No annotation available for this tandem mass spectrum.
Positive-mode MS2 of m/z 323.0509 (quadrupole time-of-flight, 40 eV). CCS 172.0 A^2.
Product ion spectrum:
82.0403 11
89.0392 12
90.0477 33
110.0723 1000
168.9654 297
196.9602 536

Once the [M+H]+ adduct is accounted for, M = 323.0509 - 1.0073 = 322.0436 Da.
Elemental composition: C13H15BrN4O, +2.2 ppm, RDBE 8.
Peak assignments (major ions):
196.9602 C8H6BrO+, loss of C5H10N4
168.9654 C7H6Br+, loss of C6H10N4O
110.0723 C5H8N3+, loss of C8H8BrNO
90.0477 C7H6+, loss of C6H10BrN4O
Each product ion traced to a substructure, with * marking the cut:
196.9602 *C(=O)c1cc(C)cc(Br)c1
168.9654 *c1cc(C)cc(Br)c1
110.0723 *CCc1nncn1C
90.0477 *c1cc(*)cc(C)c1
The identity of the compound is Cc1cc(Br)cc(C(=O)NCCc2nncn2C)c1, formula C13H15BrN4O.
